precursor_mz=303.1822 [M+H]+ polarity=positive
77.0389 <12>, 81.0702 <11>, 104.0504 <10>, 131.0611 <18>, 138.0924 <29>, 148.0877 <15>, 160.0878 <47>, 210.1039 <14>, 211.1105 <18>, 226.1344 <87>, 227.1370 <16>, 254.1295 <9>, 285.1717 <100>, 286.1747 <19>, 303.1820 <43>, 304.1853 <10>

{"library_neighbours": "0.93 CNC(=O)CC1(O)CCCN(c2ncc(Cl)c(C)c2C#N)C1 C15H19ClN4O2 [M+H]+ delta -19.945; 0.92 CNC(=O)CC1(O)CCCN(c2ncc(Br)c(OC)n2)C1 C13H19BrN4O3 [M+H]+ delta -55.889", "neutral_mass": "302.1743", "formula": "C16H22N4O2", "groups": "amide; alcohol; nitrile; pyridine; piperidine", "smiles": "CNC(=O)CC1(O)CCCN(c2nc(C)cc(C)c2C#N)C1", "instrument": "Bruker timsTOF Pro 2", "collision_energy": "20/40/60 eV combined", "ccs": "169.4"}
